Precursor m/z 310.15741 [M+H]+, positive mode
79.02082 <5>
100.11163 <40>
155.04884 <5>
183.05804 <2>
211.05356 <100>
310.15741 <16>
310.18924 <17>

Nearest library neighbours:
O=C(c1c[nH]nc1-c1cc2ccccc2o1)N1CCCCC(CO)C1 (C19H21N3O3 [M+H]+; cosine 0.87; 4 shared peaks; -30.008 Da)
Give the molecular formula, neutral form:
C15H23N3O2S
Canonical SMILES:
CCc1c(C)[nH]c(SCC(=O)NC2CCCCC2)nc1=O
Instrument:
Orbitrap ID-X
Collision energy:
NCE 20%
